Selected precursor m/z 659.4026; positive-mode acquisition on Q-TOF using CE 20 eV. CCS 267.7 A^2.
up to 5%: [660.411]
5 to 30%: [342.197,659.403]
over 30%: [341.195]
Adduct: [2M+Na]+
Formula: C17H26N4O2
